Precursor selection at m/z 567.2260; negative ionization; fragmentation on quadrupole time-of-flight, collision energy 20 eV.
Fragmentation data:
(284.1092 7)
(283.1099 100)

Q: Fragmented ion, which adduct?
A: [2M-H]-
Q: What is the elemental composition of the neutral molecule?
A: C16H16N2O3
Q: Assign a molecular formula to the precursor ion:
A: C32H31N4O6-
